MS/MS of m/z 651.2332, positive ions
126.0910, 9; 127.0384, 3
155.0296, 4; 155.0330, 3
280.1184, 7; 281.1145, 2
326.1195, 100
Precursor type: [2M+H]+. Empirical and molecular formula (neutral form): C16H17F2NO4. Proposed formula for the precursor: C32H35F4N2O8+. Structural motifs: carboxylic acid; amide; benzene ring; pyrrolidine. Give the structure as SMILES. O=C(c1ccc(C(F)F)cc1)N1CC2COCCC2(C(=O)O)C1. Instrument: Bruker timsTOF Pro 2. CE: 40 eV. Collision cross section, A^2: 250.7.
